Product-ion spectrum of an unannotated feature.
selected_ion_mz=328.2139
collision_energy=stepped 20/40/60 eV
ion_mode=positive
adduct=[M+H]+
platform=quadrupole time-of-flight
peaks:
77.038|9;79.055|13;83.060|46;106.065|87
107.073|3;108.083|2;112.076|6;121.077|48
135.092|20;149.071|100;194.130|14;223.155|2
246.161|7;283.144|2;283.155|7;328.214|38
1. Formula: C18H25N5O
2. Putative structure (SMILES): CCN1C(=O)CC(CNCc2cccnc2C)C1c1nccn1C
3. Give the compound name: (4S,5R)-1-ethyl-5-(1-methyl-1H-imidazol-2-yl)-4-({[(2-methylpyridin-3-yl)methyl]amino}methyl)pyrrolidin-2-one
